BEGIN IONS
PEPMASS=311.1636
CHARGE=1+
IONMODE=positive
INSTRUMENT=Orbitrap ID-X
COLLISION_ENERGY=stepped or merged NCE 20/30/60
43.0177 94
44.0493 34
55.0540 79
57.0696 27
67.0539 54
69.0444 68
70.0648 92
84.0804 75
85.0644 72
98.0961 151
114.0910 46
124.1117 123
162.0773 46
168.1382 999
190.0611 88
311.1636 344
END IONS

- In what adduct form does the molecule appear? [M+H]+
- Formula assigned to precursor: C15H24ClN4O+
- Which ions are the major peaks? 168.1382 C10H18NO+; 124.1117 C8H14N+; 98.0961 C6H12N+; 85.0644 C5H9O+; 84.0804 C5H10N+; 70.0648 C4H8N+; 55.0540 C4H7+; 43.0177 C2H3O+
- Are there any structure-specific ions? 84.0804 = tetrahydropyridinium (piperidine type), 57.0696 = butyl cation
- Which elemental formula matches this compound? C15H23ClN4O
- Structure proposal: CN(c1ncc(Cl)cn1)C1CCN(CC2CCCO2)CC1
